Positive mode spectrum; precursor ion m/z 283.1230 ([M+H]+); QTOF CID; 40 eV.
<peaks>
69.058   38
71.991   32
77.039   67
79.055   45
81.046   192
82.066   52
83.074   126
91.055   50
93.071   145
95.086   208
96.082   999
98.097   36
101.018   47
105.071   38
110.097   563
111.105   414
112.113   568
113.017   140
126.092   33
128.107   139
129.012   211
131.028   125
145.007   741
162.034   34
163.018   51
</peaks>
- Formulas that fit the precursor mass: C12H15F5N2 (+0.7 ppm), C12H24ClO3P (+2.0 ppm), C12H18N4O2S (+2.4 ppm), C9H22N4O2S2 (-9.6 ppm); 25 CHNOPSFCl formulas within 10 ppm
- Top-ranked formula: C12H18N4O2S
- What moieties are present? nitrile, sulfonamide, imidazole
- Proposed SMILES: Cc1ncc(S(=O)(=O)NC2(C#N)CCCC(C)C2)[nH]1
